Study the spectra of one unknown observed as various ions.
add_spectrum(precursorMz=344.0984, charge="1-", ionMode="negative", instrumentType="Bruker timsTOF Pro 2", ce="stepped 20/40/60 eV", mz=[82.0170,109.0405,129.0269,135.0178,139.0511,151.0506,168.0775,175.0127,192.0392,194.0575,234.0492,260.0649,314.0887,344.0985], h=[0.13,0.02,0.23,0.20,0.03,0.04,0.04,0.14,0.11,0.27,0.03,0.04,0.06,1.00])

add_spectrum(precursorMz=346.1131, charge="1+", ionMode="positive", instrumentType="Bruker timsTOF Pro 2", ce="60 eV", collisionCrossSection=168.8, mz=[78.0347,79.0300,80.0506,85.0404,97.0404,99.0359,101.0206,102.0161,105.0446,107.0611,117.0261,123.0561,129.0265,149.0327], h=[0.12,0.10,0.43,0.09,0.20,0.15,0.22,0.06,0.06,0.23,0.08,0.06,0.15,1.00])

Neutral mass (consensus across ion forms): 345.1057 from 344.0984 as [M-H]-, 345.1058 from 346.1131 as [M+H]+
Q: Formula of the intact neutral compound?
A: C13H14F3N5O3
Q: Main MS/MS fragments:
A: from the [M+H]+ precursor, 149.0327 C5H4F3N2+; 117.0261 C4H3F2N2+; 105.0446 C6H5N2+; 85.0404 C3H5N2O+
Q: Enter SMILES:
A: O(c1cn[nH]c1)C1COCC1NC(=O)Cn1ccc(C(F)(F)F)n1
